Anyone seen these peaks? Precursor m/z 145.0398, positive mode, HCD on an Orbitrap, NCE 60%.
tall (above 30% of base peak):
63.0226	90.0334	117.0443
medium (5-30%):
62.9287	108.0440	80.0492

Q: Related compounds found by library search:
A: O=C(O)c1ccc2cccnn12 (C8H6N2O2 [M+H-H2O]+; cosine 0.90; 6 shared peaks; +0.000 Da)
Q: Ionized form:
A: [M+H-H2O]+
Q: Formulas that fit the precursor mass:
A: C8H6N2O2 (+1.0 ppm)
Q: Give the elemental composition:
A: C8H6N2O2
Q: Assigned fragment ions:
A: 117.0443 C7H5N2+
Q: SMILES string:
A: O=C(O)c1c[nH]c2cccnc12
